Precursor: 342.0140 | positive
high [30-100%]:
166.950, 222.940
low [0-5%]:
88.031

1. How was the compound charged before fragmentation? [M+H]+
2. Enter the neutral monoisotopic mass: 341.0063
3. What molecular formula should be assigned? C14H13BrFNO3
4. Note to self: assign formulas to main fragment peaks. 88.031 C7H4+
5. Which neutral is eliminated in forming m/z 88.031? C7H10BrFNO3
6. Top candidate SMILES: O=C(c1cc2cc(Br)ccc2o1)N1CC(F)CC1CO
7. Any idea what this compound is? [(2S,4S)-1-(5-bromo-1-benzofuran-2-carbonyl)-4-fluoropyrrolidin-2-yl]methanol
8. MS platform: Bruker timsTOF Pro 2
9. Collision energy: 60 eV
10. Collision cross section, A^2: 168.2
